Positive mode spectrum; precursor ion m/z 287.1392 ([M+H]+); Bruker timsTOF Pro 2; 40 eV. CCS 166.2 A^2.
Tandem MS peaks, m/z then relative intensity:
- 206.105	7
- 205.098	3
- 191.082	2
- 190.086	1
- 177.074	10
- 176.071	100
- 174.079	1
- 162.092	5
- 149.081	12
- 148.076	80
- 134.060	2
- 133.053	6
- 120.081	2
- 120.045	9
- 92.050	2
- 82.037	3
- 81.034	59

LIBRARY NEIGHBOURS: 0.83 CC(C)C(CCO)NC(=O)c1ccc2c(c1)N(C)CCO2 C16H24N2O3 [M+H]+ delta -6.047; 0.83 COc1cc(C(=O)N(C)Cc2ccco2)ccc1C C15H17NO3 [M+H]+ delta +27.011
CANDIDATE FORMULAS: C16H18N2O3 (+0.6 ppm), C8H22N4O5S (+2.9 ppm), C11H18F4N2O2 (+5.2 ppm); 31 CHNOPSFCl formulas within 10 ppm
FORMULA: C16H18N2O3
FRAGMENTS: 206.105 C11H14N2O2+; 176.071 C10H10NO2+; 148.076 C9H10NO+; 120.045 C7H6NO+; 81.034 C5H5O+
RDBE: 9
NAME: N-[(furan-2-yl)methyl]-N,4-dimethyl-3,4-dihydro-2H-1,4-benzoxazine-6-carboxamide
SMILES: O1CCN(C)c2cc(C(=O)N(C)Cc3ccco3)ccc21
